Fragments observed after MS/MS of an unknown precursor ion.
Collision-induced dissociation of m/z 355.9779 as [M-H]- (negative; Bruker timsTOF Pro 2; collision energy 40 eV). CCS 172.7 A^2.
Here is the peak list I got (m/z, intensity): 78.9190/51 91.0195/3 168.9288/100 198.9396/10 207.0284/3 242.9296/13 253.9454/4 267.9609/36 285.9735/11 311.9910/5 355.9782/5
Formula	C13H12BrNO6
Groups	carboxylic acid, amide, benzene ring, morpholine, aryl bromide
Smiles	O=C(O)C1CN(C(=O)c2cc(Br)c3c(c2)OCO3)CCO1
